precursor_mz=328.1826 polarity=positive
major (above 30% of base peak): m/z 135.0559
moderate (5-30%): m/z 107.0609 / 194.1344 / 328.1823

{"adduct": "[M+H]+", "formula": "C19H22FN3O", "fragments": "194.1344 C12H17FN+; 135.0559 C7H7N2O+; 107.0609 C6H7N2+", "smiles": "O=C(CCc1ccncn1)N1CCCC(c2ccc(F)cc2)CC1", "instrument": "Bruker timsTOF Pro 2", "collision_energy": "20 eV", "ccs": "174.9"}
